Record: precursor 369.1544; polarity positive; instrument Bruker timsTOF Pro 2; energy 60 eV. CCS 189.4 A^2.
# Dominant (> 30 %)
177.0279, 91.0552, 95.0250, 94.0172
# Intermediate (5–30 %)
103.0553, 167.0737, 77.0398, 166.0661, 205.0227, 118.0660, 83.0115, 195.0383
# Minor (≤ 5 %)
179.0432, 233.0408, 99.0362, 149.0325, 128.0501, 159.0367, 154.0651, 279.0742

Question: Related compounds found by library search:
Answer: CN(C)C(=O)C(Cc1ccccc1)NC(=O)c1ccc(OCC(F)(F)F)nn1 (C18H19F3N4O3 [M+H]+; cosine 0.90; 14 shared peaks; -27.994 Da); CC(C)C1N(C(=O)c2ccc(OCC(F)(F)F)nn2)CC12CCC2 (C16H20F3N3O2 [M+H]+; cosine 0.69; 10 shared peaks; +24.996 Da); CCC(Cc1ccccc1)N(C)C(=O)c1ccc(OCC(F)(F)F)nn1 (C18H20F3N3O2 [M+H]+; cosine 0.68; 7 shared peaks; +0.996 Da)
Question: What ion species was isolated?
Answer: [M+H]+
Question: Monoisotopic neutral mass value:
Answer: 368.1460
Question: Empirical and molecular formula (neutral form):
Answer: C17H19F3N4O2
Question: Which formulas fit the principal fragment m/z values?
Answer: 205.0227 C7H4F3N2O2+, 179.0432 C6H6F3N2O+, 177.0279 C6H4F3N2O+, 83.0115 C2H2F3+
Question: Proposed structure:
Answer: CN(C)C(CNC(=O)c1ccc(OCC(F)(F)F)nn1)c1ccccc1
Question: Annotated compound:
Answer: N-[2-(dimethylamino)-2-phenylethyl]-6-(2,2,2-trifluoroethoxy)pyridazine-3-carboxamide
